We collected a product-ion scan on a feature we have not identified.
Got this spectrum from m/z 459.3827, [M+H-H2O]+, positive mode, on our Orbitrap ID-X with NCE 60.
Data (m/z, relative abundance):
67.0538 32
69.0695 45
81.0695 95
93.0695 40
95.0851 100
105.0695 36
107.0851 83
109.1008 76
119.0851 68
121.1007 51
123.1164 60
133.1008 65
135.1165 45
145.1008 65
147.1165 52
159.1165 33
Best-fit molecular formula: C30H52O4
Assign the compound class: Lipids and lipid-like molecules > Prenol lipids > Triterpenoids
Notes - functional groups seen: alcohol; steroid-type tetracycle; prenyl
Deduced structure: CC(C)=CCCC(C)(O)C1CCC2(C)C1C(O)CC1C3(C)CCC(O)C(C)(C)C3C(O)CC12C
Name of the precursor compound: Protopanaxatriol
